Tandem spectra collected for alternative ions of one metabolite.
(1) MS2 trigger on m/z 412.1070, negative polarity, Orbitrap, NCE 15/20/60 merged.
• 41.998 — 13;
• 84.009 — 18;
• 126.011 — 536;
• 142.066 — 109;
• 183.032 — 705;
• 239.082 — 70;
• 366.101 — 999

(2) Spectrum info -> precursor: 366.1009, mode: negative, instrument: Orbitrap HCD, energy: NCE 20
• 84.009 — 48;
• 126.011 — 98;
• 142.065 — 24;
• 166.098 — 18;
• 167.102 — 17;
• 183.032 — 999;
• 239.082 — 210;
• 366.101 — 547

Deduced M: 367.1088 from 412.1070 as [M+HCOO]-, 367.1082 from 366.1009 as [M-H]-.
1. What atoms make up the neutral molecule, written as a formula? C20H18ClN3O2
2. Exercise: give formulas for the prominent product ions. from the [M+HCOO]- precursor, 366.101 C20H17ClN3O2-; 239.082 C14H11N2O2-; 183.032 C8H8ClN2O-; 142.066 C10H8N-; 126.011 C6H5ClN-
3. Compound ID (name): N-{[(4-chlorophenyl)carbamoyl]methyl}-3-(quinolin-2-yl)propanamide
4. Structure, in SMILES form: O=C(CCc1ccc2ccccc2n1)NCC(=O)Nc1ccc(Cl)cc1
